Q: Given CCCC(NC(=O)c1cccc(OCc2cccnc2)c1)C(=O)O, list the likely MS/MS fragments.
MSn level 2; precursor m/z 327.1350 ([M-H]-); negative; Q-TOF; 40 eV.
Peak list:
mass/charge    Intensity [%]  Ion
--------------------------------------------
190.087        100            C11H12NO2-
184.077        3              C12H10NO-
182.062        3              C12H8NO-
176.109        4              C11H14NO-
162.056        23             C9H8NO2-
147.032        9              C8H5NO2-
105.034        9              C7H5O-
92.026         29             C6H4O-
78.034         2              C5H4N-
Ion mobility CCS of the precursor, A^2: 180.6
